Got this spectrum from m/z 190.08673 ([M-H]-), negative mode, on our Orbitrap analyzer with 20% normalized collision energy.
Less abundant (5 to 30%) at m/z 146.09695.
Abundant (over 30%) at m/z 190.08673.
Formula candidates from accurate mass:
C6H14ClN5 (+1.2 ppm), C11H13NO2 (-3.3 ppm)
Molecular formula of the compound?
C11H13NO2
Which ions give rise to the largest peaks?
146.09695 C10H12N-
Elucidated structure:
O=C(O)C1CCN(c2ccccc2)C1
